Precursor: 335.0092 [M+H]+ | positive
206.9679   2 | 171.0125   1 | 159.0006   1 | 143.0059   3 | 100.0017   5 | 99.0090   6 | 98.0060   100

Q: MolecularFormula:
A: C12H12ClFN2O2S2
Q: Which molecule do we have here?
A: 2-chloro-4-fluoro-N,5-dimethyl-N-[(1,3-thiazol-2-yl)methyl]benzene-1-sulfonamide
Q: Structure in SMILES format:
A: S(=O)(=O)(c1cc(C)c(F)cc1Cl)N(C)Cc1nccs1
Q: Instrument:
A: Bruker timsTOF Pro 2
Q: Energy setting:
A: 40 eV
Q: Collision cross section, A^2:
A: 167.3
